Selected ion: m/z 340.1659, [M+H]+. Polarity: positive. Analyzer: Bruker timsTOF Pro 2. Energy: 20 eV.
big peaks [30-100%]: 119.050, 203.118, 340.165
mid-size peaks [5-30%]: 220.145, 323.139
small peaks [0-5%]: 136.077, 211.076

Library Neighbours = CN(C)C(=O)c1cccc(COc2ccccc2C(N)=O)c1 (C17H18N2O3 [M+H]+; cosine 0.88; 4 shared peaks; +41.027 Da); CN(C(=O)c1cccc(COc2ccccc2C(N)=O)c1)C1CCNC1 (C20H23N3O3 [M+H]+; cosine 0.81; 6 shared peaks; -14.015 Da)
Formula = C19H21N3O3
Neutral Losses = H3N (ammonia) to 323.139
Groups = amide, primary amine, benzene ring, pyrrolidine
Smiles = NC(=O)c1ccccc1OCc1cccc(C(=O)N2CCC(N)C2)c1
